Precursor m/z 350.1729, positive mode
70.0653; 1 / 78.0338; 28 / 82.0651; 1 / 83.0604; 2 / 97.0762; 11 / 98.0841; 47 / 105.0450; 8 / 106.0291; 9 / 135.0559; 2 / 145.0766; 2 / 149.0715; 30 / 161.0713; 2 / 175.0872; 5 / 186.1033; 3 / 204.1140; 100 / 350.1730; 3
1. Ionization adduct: [M+H]+
2. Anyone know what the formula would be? C18H19N7O
3. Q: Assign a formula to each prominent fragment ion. 204.1140 C11H14N3O+; 149.0715 C8H9N2O+; 98.0841 C5H10N2+
4. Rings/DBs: 13
5. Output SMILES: O=C(c1ccccn1)N1CCN(Cc2nnnn2-c2ccccc2)CC1
6. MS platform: Bruker timsTOF Pro 2
7. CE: 20/40/60 eV combined
8. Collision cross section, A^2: 179.7
